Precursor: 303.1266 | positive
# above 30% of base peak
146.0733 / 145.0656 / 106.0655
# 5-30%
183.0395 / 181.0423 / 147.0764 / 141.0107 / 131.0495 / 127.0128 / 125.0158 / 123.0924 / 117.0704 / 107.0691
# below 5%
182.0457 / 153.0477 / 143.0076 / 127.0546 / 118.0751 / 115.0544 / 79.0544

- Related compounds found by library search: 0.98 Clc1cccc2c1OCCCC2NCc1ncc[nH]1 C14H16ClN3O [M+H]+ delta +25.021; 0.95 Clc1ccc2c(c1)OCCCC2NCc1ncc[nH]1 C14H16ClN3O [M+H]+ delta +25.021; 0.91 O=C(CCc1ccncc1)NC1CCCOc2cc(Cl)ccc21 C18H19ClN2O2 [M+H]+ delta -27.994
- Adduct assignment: [M+H]+
- Give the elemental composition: C17H19ClN2O
- Does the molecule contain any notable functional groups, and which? secondary amine, benzene ring, pyridine, aryl chloride
- Structure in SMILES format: Cc1cccnc1CNC1CCCOc2c(Cl)cccc21
- Instrument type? Bruker timsTOF Pro 2
- CE: 40 eV
- CCS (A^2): 162.2
